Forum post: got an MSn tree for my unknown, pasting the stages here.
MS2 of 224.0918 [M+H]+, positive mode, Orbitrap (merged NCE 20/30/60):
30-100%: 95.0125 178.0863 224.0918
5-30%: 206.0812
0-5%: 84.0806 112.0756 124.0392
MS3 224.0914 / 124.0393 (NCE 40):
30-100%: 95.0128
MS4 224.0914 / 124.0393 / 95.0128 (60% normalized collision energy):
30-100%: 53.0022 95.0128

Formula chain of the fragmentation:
C11H14NO4+, minus C5H8O2 gives C6H6NO2+, minus CH3N gives C5H3O2+
Chemical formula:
C11H13NO4
Assigned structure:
O=C(O)C1CCN(C(=O)c2ccco2)CC1
